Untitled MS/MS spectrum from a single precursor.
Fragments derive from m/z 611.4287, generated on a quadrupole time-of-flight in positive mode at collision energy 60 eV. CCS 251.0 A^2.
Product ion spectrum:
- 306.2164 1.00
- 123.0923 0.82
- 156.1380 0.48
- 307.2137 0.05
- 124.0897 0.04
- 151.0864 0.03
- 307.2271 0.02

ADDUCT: [2M+H]+
FORMULA: C17H27N3O2
SMILES: Cc1n[nH]c(C)c1C(C)C(=O)N1CCC(C2CCOCC2)C1
